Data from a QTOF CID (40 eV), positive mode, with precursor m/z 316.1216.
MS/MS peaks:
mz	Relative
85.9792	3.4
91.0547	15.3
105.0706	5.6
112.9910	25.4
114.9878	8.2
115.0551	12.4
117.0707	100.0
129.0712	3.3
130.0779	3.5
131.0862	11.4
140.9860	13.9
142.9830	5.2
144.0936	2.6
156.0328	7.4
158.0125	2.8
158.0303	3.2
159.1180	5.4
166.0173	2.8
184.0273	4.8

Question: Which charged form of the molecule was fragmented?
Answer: [M+H]+
Question: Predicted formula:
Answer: C17H18ClN3O
Question: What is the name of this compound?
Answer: 5-chloro-4-(2,5-dimethyl-3-phenylpyrrolidine-1-carbonyl)pyrimidine
Question: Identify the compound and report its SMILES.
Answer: CC1CC(c2ccccc2)C(C)N1C(=O)c1ncncc1Cl
